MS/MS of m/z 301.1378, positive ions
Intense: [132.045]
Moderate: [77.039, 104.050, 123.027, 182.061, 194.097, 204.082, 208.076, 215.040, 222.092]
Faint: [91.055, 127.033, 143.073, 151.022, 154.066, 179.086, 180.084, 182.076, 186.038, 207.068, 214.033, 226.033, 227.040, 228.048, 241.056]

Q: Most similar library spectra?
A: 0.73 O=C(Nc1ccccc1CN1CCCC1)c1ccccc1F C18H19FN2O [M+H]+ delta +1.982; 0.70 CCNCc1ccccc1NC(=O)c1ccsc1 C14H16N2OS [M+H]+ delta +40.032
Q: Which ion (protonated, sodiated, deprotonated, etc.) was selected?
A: [M+H]+
Q: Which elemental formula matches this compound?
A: C17H20N2OS
Q: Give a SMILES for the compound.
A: CN(C)Cc1cccc(NC(=O)c2sccc2C2CC2)c1
Q: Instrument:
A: Bruker timsTOF Pro 2
Q: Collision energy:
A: 40 eV
Q: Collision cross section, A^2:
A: 178.0
